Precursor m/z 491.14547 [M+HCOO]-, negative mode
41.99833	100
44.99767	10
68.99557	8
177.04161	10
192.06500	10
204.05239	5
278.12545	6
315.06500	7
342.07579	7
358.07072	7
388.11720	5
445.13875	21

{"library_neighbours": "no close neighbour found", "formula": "C20H23ClN6O4", "groups": "amide; tertiary amine; benzene ring; morpholine; imidazole; pyrimidine; aryl chloride", "smiles": "Cn1c(=O)n(Cc2ccc(Cl)cc2)c(=O)c2c1nc(CN1CCOCC1)n2CC(N)=O", "instrument": "Orbitrap ID-X, MSn scans merged into one pseudo-MS2", "collision_energy": "merged NCE 15/20/40/60"}
